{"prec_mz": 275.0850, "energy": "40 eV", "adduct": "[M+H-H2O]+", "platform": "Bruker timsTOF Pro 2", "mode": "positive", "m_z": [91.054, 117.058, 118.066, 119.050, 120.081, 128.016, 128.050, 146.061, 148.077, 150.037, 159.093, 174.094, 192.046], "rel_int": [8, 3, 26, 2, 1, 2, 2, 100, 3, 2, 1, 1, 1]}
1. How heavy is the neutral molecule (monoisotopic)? 292.0882
2. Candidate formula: C14H16N2O3S
3. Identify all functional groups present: amide; benzene ring
4. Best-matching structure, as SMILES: Cc1ccc(NC(=O)CS(=O)Cc2cc(C)on2)cc1
5. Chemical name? 2-[(5-methyl-1,2-oxazol-3-yl)methanesulfinyl]-N-(4-methylphenyl)acetamide
